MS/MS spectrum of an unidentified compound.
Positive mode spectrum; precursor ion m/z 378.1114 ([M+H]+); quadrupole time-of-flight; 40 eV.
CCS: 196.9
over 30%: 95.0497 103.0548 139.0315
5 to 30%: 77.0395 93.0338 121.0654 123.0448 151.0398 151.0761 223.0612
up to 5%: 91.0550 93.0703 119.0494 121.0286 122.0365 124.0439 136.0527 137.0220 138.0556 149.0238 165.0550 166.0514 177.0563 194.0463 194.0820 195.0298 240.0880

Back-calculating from [M+H]+, 378.1114 - 1.0073 yields a neutral mass of 377.1041 Da.
formula_candidates=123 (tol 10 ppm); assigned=C19H20ClNO5; error=+3.0 ppm; rdbe=10
Interpretation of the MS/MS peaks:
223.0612 C11H11O5+, loss of C8H10ClN
151.0761 C9H11O2+, loss of C10H10ClNO3
151.0398 C8H7O3+, loss of C11H14ClNO2
139.0315 C8H8Cl+, loss of C11H13NO5
123.0448 C7H7O2+, loss of C12H14ClNO3
121.0654 C8H9O+, loss of C11H12ClNO4
121.0286 C7H5O2+, loss of C12H16ClNO3
103.0548 C8H7+, loss of C11H14ClNO5
77.0395 C6H5+, loss of C13H16ClNO5; phenyl
Fragment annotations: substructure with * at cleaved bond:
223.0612 *C(=O)c1ccc(OCC(=O)O)c(OCC)c1
151.0761 *COc1ccc(*)cc1OCC
151.0398 *c1ccc(OCC(=O)O)c(*)c1
139.0315 *C(C)c1cccc(Cl)c1
Pretty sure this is CCOc1cc(C(=O)NC(C)c2cccc(Cl)c2)ccc1OCC(=O)O - formula checks out as C19H20ClNO5.
